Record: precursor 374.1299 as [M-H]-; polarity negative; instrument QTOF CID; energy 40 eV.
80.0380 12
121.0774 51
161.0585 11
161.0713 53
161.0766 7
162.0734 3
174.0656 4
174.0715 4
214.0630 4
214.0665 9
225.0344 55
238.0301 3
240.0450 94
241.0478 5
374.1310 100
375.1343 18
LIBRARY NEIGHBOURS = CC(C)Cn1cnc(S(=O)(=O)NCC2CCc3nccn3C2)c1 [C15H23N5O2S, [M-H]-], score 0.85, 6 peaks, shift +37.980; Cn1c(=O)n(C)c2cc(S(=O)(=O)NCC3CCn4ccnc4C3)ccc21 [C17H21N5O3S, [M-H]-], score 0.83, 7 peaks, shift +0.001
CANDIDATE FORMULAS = C17H21N5O3S (+1.8 ppm), C13H26FNO8S (+2.3 ppm), C12H22ClN9OS (+4.1 ppm), C15H18FN9S (-4.8 ppm), C14H31Cl2N3S2 (+9.4 ppm); 98 CHNOPSFCl formulas within 10 ppm
FORMULA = C17H21N5O3S
FRAGMENTS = 240.0450 C9H10N3O3S-; 161.0713 C9H9N2O-; 121.0774 C7H9N2-
GROUPS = sulfonamide; benzene ring; imidazole
SMILES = Cn1c(=O)n(C)c2cc(S(=O)(=O)NCC3CCc4nccn4C3)ccc21
